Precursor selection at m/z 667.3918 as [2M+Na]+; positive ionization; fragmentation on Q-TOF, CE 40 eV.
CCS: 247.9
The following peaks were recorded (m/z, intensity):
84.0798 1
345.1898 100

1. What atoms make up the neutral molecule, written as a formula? C16H26N4O3
2. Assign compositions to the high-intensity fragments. 345.1898 C16H26N4NaO3+
3. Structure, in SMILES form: CCCc1nc(CN2CC(OC)CC2C(=O)N2CCCC2)no1
